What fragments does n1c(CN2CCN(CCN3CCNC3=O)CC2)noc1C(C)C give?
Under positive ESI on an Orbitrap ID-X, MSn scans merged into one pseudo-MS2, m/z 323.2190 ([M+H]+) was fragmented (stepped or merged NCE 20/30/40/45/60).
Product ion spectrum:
- 30-100%: 98.084 [C5H10N2+] 113.071 [C5H9N2O+] 125.107 [C7H13N2+] 211.156 [C10H19N4O+] 323.219 [C15H27N6O2+]
- 5-30%: 70.065 [C4H8N+] 71.060 [C3H7N2+] 82.065 [C5H8N+] 97.076 [C5H9N2+]
- 0-5%: 42.034 [C2H4N+] 56.049 [C3H6N+] 68.049 [C4H6N+] 70.029 [C3H4NO+] 83.060 [C4H7N2+] 99.055 [C4H7N2O+] 99.091 [C5H11N2+] 110.084 [C6H10N2+] 113.107 [C6H13N2+]
